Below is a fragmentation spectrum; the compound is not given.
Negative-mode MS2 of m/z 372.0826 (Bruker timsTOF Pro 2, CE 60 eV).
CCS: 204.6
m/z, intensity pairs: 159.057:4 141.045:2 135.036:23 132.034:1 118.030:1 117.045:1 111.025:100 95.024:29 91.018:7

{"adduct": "[M-H]-", "formula": "C18H16FN3O3S", "groups": "amide; methoxy; benzene ring; aryl fluoride", "smiles": "COc1ccc(-c2nsc(NC(=O)C(C)Oc3ccccc3F)n2)cc1"}
